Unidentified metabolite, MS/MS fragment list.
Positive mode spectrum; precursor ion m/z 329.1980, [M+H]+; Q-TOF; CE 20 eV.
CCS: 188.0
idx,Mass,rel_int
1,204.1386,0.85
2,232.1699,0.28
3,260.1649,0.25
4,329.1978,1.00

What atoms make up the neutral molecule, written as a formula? C18H24N4O2. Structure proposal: COc1ccccc1CC1CCN(C(=O)C(C)n2cncn2)CC1.
